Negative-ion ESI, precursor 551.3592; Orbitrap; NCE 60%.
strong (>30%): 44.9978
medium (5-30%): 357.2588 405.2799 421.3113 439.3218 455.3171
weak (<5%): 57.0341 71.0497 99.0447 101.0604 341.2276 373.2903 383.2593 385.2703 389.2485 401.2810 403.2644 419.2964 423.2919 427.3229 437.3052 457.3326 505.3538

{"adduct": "[M+HCOO]-", "candidate_formulas": "C26H46F4N4O (+0.4 ppm), C30H50O6 (+0.5 ppm), C26H49F3N4S (-4.0 ppm); 29 CHNOPSFCl formulas within 5 ppm", "formula": "C30H50O6", "class": "Lipids and lipid-like molecules / Prenol lipids", "np_class": "Terpenoids > Triterpenoids", "smiles": "CC1(C)CC2C3=CCC4C5(C)CCC(O)C(C)(CO)C5CCC4(C)C3(C)CC(O)C2(CO)C(O)C1O", "reported_from": "Gymnema sylvestre, Camellia sasanqua and others"}
